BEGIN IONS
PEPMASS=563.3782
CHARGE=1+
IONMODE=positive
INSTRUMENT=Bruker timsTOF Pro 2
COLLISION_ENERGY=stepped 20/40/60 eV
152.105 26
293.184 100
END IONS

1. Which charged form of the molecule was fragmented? [2M+Na]+
2. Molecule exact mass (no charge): 270.1943
3. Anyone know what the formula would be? C14H26N2O3
4. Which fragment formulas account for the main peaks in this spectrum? 293.184 C14H26N2NaO3+; 152.105 C7H15NNaO+
5. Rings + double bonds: 3
6. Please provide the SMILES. C1CCC(NC(=O)N(C)CC2(O)CCCC2)CCO1
